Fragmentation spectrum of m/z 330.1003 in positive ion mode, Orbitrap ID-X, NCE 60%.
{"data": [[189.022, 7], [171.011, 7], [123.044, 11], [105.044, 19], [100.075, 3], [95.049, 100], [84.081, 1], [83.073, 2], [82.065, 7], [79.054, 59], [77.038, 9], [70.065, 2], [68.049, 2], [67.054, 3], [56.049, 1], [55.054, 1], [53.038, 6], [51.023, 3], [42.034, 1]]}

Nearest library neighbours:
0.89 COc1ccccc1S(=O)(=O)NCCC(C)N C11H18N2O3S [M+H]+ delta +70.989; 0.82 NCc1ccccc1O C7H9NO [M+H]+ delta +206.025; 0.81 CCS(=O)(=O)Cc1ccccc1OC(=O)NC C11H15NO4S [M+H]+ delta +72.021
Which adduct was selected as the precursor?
[M+H]+
Neutral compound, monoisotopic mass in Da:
329.0933
Identify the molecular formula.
C14H19NO6S
Ion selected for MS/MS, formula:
C14H20NO6S+
Main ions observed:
123.044 C7H7O2+; 95.049 C6H7O+; 79.054 C6H7+
Are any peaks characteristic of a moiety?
77.038 = phenyl
Detected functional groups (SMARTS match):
carboxylic acid; methoxy; sulfonamide; benzene ring; piperidine
Structure, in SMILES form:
C(OC1CCN(S(=O)(=O)c2ccccc2OC)CC1)C(=O)O
